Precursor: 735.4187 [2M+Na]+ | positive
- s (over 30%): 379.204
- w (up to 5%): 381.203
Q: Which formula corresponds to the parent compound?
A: C18H32N2O3S
Q: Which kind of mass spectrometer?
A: Bruker timsTOF Pro 2
Q: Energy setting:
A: 20/40/60 eV combined
Q: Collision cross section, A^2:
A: 256.4
